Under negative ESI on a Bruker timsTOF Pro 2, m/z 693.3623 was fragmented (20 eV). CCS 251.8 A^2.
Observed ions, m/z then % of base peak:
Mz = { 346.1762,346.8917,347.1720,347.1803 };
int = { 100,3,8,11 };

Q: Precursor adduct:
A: [2M-H]-
Q: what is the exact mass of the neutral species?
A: 347.1845
Q: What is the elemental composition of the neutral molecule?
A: C18H25N3O4
